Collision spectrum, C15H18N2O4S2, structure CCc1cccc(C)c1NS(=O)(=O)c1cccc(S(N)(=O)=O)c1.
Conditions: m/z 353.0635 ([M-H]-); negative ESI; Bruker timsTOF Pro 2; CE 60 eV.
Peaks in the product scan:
78.973  64 HNO2S-
79.980  13 H2NO2S-
91.042  6
155.004  100 C6H5NO2S-
